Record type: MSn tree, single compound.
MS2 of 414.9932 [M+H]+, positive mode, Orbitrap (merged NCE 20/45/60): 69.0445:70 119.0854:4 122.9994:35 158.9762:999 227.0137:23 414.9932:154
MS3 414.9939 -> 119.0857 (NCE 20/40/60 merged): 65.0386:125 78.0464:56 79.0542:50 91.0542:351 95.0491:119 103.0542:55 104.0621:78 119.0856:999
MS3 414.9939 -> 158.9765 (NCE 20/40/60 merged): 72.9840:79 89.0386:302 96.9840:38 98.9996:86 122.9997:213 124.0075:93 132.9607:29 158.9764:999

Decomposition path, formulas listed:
C18H15Cl4N2O+ -(C11H10Cl2N2O)-> C7H5Cl2+
Predicted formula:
C18H14Cl4N2O
SMILES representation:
Clc1ccc(C(Cn2ccnc2)OCc2c(Cl)cccc2Cl)c(Cl)c1
So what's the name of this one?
Isoconazole
